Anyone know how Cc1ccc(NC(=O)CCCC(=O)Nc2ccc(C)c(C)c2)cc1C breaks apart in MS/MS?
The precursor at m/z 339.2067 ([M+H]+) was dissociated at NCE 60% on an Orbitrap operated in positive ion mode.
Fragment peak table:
BIG PEAKS (above 30% of base peak) at m/z 120.080 [C8H10N+] 148.075 [C9H10NO+] 190.123 [C12H16NO+].
MID-SIZE PEAKS (5-30%) at m/z 105.070 [C8H9+] 122.096 [C8H12N+].
SMALL PEAKS (below 5%) at m/z 55.018 [C3H3O+] 123.080 132.080 [C9H10N+] 133.076 158.096 [C11H12N+] 176.107 [C11H14NO+] 218.118 [C13H16NO2+].
